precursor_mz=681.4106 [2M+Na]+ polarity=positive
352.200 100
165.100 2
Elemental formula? C19H27N3O2. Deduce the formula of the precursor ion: C38H54N6NaO4+. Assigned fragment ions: 352.200 C19H27N3NaO2+. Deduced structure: C(C)(=O)N1CCCN(C(=O)NCC2(c3ccccc3C)CC2)CC1. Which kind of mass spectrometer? Bruker timsTOF Pro 2. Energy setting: 20/40/60 eV combined. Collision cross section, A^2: 259.5.
